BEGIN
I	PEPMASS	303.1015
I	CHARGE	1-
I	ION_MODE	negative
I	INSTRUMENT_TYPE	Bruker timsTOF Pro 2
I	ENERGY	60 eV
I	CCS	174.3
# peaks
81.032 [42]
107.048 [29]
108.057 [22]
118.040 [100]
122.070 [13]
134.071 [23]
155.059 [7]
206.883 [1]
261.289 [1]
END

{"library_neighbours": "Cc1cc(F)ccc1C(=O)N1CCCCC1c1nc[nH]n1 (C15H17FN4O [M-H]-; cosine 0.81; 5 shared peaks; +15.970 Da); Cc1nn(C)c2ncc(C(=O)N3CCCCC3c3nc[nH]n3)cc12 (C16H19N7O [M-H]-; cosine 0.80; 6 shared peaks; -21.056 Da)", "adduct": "[M-H]-", "formula": "C15H17ClN4O", "fragments": "134.071 C7H8N3-; 122.070 C6H8N3-; 118.040 C6H4N3-; 108.057 C5H6N3-; 81.032 C5H5O-", "groups": "amide, benzene ring, piperidine, aryl chloride", "smiles": "Cc1ccc(C(=O)N2CCCCC2c2nc[nH]n2)cc1Cl"}
